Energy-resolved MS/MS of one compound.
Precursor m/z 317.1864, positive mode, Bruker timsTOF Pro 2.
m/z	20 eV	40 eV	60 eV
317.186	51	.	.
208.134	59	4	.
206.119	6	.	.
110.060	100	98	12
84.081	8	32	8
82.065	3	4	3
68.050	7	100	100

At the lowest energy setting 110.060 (C6H8NO+) is the base peak; at the highest, 68.050 (C4H6N+) is.
Adduct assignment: [M+H]+
Predicted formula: C18H24N2O3
Putative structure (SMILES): COc1ccc(OC2CCN(Cc3c(C)noc3C)CC2)cc1
